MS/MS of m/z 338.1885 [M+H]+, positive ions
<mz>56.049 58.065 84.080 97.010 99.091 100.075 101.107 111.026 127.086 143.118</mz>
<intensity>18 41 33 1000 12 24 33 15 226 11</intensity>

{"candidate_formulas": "C18H28NO3P (+1.6 ppm), C17H24FN3O3 (+3.1 ppm), C17H27N3O2S (-3.5 ppm), C14H29Cl2N5 (+3.6 ppm); 14 CHNOPSFCl formulas within 5 ppm", "formula": "C17H27N3O2S", "smiles": "c1(C(CC(C)C)NC(=O)N2CCCN(C(C)=O)CC2)cccs1", "instrument": "Orbitrap ID-X", "collision_energy": "NCE 60"}
